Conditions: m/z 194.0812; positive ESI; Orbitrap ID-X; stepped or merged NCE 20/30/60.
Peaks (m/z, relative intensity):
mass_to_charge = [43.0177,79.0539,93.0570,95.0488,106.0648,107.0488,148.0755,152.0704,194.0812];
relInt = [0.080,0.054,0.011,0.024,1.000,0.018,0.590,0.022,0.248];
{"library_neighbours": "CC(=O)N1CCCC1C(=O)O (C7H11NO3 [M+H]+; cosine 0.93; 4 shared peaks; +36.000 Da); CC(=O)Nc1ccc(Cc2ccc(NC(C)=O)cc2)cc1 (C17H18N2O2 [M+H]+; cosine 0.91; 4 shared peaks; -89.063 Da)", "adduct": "[M+H]+", "candidate_formulas": "C10H11NO3 (+0.2 ppm), C8H13F2NS (+1.3 ppm), C5H12ClN5O (+4.6 ppm)", "formula": "C10H11NO3", "precursor_ion": "C10H12NO3+", "fragments": "148.0755 C9H10NO+, 106.0648 C7H8N+, 79.0539 C6H7+, 43.0177 C2H3O+", "rdbe": "6", "class": "Benzene and substituted derivatives", "smiles": "O=C(C)Nc1ccc(CC(=O)O)cc1", "name": "actarit"}
